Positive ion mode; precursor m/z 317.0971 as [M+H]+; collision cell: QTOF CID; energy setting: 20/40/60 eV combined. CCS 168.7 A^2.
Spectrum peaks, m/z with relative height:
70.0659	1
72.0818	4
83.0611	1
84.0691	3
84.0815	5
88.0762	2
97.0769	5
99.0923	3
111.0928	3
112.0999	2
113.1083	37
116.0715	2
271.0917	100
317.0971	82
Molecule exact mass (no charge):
316.0893
Ion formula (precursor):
C13H18FN2O4S+
Annotate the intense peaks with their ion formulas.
271.0917 C12H16FN2O2S+; 113.1083 C6H13N2+; 97.0769 C5H9N2+; 84.0815 C5H10N+; 72.0818 C4H10N+
Precursor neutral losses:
CH2O2 (formic acid (or H2O + CO)) to 271.0917
MolecularFormula:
C13H17FN2O4S
Substructures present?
carboxylic acid; tertiary amine; sulfonamide; benzene ring; piperazine; aryl fluoride
Connectivity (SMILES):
CC(C(=O)O)N1CCN(S(=O)(=O)c2ccccc2F)CC1
What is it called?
2-[4-(2-fluorobenzenesulfonyl)piperazin-1-yl]propanoic acid
